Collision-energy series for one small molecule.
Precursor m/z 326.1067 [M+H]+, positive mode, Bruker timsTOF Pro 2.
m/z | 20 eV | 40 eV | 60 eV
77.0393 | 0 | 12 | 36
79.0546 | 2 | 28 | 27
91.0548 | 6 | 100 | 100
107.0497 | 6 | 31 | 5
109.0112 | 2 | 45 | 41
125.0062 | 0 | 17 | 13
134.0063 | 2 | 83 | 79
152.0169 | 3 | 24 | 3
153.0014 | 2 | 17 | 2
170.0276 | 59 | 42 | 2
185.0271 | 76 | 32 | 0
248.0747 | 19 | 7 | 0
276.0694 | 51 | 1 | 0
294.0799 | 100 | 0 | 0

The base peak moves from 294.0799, C14H16NO4S+, at the lowest energy to 91.0548, C7H7+, at the highest.
Label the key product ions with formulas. 294.0799 C14H16NO4S+, 276.0694 C14H14NO3S+, 248.0747 C13H14NO2S+, 185.0271 C8H9O3S+, 170.0276 C7H8NO2S+, 153.0014 C7H5O2S+, 152.0169 C7H6NOS+, 134.0063 C7H4NS+
Suggest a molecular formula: C15H19NO5S
Resolved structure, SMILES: COCc1ccccc1S(=O)(=O)N1C2CCC1C(C(=O)O)C2
